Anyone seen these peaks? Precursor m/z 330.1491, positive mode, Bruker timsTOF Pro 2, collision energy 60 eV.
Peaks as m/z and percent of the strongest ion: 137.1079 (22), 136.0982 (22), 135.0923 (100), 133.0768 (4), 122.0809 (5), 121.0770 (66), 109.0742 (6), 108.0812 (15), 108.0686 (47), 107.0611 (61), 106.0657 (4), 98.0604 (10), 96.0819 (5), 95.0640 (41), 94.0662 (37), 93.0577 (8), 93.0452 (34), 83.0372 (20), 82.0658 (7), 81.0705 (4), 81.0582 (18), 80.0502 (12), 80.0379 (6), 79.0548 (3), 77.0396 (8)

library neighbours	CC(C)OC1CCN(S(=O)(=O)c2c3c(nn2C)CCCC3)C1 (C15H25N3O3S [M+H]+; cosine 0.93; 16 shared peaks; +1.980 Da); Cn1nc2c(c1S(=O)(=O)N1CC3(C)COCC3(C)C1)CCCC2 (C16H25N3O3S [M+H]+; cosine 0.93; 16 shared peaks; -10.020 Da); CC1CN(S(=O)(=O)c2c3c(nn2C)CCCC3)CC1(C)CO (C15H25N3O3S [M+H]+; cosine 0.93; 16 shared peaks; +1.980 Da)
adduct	[M+H]+
formula	C14H23N3O4S
fragments	135.0923 C8H11N2+, 121.0770 C7H9N2+, 108.0686 C6H8N2+, 107.0611 C6H7N2+, 93.0452 C5H5N2+
smiles	COC1CN(S(=O)(=O)c2c3c(nn2C)CCCC3)CC1OC
